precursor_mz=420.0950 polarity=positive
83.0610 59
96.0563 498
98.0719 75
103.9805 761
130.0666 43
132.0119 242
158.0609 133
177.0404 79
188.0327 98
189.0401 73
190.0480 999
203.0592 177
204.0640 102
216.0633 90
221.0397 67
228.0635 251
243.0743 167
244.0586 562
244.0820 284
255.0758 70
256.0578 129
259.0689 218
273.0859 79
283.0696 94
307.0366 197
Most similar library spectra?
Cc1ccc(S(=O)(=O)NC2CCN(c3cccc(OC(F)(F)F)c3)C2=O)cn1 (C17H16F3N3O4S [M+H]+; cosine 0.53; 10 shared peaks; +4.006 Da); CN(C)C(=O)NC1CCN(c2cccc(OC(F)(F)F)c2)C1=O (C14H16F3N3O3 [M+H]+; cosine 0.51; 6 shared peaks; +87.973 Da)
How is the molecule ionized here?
[M+H]+
What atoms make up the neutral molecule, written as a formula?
C15H16F3N5O4S
Fragment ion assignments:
307.0366 C11H10F3N2O3S+; 259.0689 C11H10F3N2O2+; 228.0635 C11H9F3NO+; 190.0480 C8H7F3NO+; 103.9805 C2H2NO2S+
Groups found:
lactam, sulfonamide, benzene ring, trifluoromethyl
Enter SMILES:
CCn1nncc1S(=O)(=O)NC1CCN(c2cccc(OC(F)(F)F)c2)C1=O
Which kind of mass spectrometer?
Bruker timsTOF Pro 2
CE:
40 eV
Collision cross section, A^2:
260.5
